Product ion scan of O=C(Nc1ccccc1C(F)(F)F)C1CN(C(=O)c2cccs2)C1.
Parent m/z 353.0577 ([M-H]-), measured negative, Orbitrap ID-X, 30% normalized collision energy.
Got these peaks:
s [above 30% of base peak]: 71.0131 180.0111 214.0469 | m [5-30%]: 41.0027 [C2HO-] 41.9980 [CNO-] 82.9953 126.0009 160.0367 166.0319 | w [below 5%]: 82.0291 353.0555
